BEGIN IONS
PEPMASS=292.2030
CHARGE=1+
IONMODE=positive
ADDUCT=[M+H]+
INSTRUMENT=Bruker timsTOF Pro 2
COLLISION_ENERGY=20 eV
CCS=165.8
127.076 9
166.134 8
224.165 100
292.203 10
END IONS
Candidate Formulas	C14H30NO3P (-2.1 ppm), C16H25N3O2 (+3.6 ppm), C9H22FN9O (+8.9 ppm); 9 CHNOPSFCl formulas within 10 ppm
Formula	C16H25N3O2
Fragments	224.165 C13H22NO2+; 166.134 C9H16N3+; 127.076 C7H11O2+
Groups	amide, piperidine, pyrazole
Smiles	O=C(CCC1CCCO1)N1CCCCC1Cn1cccn1
Name	3-(oxolan-2-yl)-1-{2-[(1H-pyrazol-1-yl)methyl]piperidin-1-yl}propan-1-one
